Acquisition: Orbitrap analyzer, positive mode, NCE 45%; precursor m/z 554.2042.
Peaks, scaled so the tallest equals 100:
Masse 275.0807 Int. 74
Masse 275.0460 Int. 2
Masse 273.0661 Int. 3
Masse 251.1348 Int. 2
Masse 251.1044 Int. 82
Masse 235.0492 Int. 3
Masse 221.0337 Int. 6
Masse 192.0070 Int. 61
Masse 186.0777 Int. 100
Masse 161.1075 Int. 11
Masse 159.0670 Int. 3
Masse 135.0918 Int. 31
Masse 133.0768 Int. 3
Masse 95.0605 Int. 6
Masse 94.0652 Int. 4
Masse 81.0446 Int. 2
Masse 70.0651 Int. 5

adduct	[M+H]+
formula	C26H23F4N9O
fragments	275.0807 C12H11F4N2O+; 192.0070 C7H2F4NO+; 186.0777 C9H8N5+
smiles	N#CCC1(n2cc(-c3ncnc4[nH]ccc34)cn2)CN(C2CCN(C(=O)c3ccnc(C(F)(F)F)c3F)CC2)C1
name	Itacitinib
